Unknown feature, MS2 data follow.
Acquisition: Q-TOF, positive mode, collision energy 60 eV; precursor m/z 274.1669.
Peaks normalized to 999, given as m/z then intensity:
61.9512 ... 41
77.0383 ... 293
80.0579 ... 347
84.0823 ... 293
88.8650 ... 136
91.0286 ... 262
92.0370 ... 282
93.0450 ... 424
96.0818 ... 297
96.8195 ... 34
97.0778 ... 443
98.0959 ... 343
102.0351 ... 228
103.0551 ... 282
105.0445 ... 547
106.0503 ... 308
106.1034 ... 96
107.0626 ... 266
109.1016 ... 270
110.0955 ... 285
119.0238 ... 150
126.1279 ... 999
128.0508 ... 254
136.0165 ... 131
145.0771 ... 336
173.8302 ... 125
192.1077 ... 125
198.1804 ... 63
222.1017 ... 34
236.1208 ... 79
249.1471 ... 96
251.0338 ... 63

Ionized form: [M+H]+
What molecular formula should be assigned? C14H19N5O
Best-matching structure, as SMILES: CCC1CCCCCN1C(=O)c1ccc2nnnn2c1
